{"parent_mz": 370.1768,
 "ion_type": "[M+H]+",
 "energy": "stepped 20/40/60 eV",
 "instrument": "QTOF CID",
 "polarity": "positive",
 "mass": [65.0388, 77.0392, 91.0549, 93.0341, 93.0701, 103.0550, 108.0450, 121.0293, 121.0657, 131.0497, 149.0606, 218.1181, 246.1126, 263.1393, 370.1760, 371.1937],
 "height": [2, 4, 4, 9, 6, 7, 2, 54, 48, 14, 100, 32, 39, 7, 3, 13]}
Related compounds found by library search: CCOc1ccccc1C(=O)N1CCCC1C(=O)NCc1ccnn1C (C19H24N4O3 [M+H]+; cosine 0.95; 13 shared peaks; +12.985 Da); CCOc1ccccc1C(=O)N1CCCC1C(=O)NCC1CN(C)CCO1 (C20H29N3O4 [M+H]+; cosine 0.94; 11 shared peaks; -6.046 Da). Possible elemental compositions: C20H23N3O4 (+1.8 ppm), C21H19N7 (-1.8 ppm), C8H23F4N9OS (+3.5 ppm), C16H25FN5O2P (-9.4 ppm); 66 CHNOPSFCl formulas within 10 ppm. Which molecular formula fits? C20H23N3O4. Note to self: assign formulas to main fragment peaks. 246.1126 C14H16NO3+, 218.1181 C13H16NO2+, 149.0606 C9H9O2+, 121.0657 C8H9O+, 121.0293 C7H5O2+. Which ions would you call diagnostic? 77.0392 = phenyl. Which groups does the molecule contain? amide; benzene ring; pyridine; pyrrolidine. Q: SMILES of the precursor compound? CCOc1ccccc1C(=O)N1CCCC1C(=O)NCc1ccc(O)nc1.
